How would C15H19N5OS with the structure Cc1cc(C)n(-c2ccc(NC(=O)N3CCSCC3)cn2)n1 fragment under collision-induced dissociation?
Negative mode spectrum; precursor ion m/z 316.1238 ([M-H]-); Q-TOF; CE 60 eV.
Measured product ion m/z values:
strong (>30%): 172.075 187.100 [C10H11N4-] 107.048
medium (5-30%): 132.058 [C7H6N3-] 157.052 131.047 [C7H5N3-] 102.037 [C4H8NS-]
weak (<5%): 118.041 [C6H4N3-] 170.036
CCS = 184.3
